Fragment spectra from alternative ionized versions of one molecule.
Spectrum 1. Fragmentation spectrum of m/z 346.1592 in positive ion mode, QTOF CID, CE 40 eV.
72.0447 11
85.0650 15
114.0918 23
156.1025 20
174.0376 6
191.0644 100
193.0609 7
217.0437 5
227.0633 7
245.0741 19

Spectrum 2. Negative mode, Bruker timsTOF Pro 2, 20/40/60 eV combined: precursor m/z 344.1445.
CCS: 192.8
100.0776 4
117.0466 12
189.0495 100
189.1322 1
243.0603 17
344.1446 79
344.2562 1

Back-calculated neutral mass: 345.1519 from 346.1592 as [M+H]+, 345.1518 from 344.1445 as [M-H]-.
Deduce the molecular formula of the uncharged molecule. C18H23N3O2S
Which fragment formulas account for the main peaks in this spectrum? from the [M-H]- precursor, 243.0603 C13H11N2OS-; 189.0495 C10H9N2S-; 117.0466 C7H5N2-; 100.0776 C5H10NO-
Structure, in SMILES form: c1ccc(NC(=O)CCNC(=O)C(C)(C)C)cc1-c1nc(C)cs1
Library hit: 2,2-dimethyl-N-(2-{[3-(4-methyl-1,3-thiazol-2-yl)phenyl]carbamoyl}ethyl)propanamide
